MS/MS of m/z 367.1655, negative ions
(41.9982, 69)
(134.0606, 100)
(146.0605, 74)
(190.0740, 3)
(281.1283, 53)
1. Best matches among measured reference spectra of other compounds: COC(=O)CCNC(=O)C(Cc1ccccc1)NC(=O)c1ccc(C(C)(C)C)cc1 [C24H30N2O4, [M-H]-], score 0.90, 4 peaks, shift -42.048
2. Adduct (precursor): [M-H]-
3. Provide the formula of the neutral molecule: C21H24N2O4
4. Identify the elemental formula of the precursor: C21H23N2O4-
5. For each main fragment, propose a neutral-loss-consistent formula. 146.0605 C9H8NO-; 134.0606 C8H8NO-; 41.9982 CNO-
6. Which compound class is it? Hybrid peptides
7. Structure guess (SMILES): COC(=O)CCNC(=O)C(Cc1ccccc1)NC(=O)c1ccc(C)cc1
8. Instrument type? Orbitrap ID-X, MSn scans merged into one pseudo-MS2
9. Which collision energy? NCE 15/20/40/60 merged
